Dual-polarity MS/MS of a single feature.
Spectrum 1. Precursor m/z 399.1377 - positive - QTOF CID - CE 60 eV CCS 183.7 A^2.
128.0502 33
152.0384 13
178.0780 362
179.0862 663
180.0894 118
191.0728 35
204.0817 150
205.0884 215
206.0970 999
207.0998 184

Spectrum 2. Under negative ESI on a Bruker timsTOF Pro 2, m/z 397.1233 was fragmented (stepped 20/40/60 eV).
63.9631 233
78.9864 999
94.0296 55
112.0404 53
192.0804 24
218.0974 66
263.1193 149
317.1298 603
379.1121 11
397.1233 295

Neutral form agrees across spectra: 398.1304 from 399.1377 as [M+H]+; 398.1306 from 397.1233 as [M-H]-.
formula	C21H22N2O4S
fragments	from the [M+H]+ precursor, 206.0970 C15H12N+; 204.0817 C15H10N+; 128.0502 C9H6N+
smiles	O=C(CCc1c(-c2ccccc2)[nH]c2ccccc12)NC1CS(=O)(=O)CC1O
